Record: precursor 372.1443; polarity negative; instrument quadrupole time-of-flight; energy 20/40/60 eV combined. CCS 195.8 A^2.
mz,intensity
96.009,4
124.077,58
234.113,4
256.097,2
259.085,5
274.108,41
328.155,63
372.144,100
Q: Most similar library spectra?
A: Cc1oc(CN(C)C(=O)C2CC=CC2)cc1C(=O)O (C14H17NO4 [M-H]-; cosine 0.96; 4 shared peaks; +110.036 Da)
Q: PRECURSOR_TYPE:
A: [M-H]-
Q: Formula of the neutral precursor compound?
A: C20H23NO6
Q: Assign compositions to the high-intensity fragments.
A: 328.155 C19H22NO4-; 274.108 C15H16NO4-; 234.113 C13H16NO3-; 124.077 C7H10NO-
Q: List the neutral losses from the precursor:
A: CO2 (carbon dioxide) to 328.155
Q: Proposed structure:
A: Cc1oc(CN(C)C(=O)CCc2ccc3c(c2)OCCCO3)cc1C(=O)O
